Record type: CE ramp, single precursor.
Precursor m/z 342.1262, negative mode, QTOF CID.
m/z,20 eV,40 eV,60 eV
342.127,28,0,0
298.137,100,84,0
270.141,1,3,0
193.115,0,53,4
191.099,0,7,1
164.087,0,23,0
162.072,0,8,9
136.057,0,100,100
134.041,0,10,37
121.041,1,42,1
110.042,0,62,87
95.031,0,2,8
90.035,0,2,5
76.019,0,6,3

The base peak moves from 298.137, C17H17FN3O-, at the lowest energy to 136.057, C8H7FN-, at the highest.
{"adduct": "[M-H]-", "fragments": "298.137 C17H17FN3O-, 193.115 C11H14FN2-, 164.087 C10H11FN-, 136.057 C8H7FN-, 134.041 C8H5FN-, 121.041 C6H5N2O-, 110.042 C6H5FN-", "formula": "C18H18FN3O3", "smiles": "O=C(O)c1ccc(C(=O)N2CCC(Nc3ccc(F)cc3)CC2)nc1"}
